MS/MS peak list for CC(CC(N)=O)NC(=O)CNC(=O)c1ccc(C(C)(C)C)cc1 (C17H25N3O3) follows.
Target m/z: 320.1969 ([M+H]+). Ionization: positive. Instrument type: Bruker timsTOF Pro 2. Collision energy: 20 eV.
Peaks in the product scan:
86.060	7
103.087	100
161.097	75
190.123	4
217.134	8
218.118	81
235.145	6
302.188	2
303.171	45
320.197	5
Collision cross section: 189.2
